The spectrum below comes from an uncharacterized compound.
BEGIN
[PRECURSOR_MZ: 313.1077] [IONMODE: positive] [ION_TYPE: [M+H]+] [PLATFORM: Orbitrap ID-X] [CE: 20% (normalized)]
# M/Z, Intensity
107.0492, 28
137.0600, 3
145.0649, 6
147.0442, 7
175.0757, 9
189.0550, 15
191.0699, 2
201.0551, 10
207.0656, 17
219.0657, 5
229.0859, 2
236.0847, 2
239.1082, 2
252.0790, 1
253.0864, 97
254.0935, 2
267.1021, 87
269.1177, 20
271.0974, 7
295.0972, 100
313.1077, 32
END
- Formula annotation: C18H16O5
- Predicted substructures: lactone; phenol; methoxy; benzene ring
- Name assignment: Puerol B
- SMILES: COc1ccc(C2=CC(=O)OC2Cc2ccc(O)cc2)c(O)c1
